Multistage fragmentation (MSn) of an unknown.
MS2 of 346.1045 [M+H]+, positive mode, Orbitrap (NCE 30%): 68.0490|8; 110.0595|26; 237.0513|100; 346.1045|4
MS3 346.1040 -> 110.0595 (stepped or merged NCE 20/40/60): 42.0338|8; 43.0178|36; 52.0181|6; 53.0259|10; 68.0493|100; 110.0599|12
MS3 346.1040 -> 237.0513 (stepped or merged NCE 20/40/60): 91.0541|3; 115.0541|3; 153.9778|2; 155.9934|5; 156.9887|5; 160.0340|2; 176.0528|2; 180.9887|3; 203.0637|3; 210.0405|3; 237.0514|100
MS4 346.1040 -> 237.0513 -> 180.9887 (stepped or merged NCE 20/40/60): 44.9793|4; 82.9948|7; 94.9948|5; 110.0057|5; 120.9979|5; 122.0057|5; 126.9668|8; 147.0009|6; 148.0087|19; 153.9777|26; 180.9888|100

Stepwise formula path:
C17H20N3OS2+ -(C11H12N2S2)-> C6H8NO+
C17H20N3OS2+ -(C6H7NO)-> C11H13N2S2+ -(C4H8)-> C7H5N2S2+
Elemental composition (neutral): C17H19N3OS2. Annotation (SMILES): Cc1noc(C)c1CSc1ncnc2sc3c(c12)CCCCC3.
